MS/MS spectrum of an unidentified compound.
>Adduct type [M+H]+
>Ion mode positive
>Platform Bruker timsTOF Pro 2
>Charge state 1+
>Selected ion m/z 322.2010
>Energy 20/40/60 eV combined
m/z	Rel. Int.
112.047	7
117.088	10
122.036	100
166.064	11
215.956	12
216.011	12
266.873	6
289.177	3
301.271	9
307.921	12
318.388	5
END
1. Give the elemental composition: C18H27NO4
2. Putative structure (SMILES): CCCOc1ccc(CN2CCOC3(CCOC3)C2)cc1OC
3. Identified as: 9-[(3-methoxy-4-propoxyphenyl)methyl]-2,6-dioxa-9-azaspiro[4.5]decane
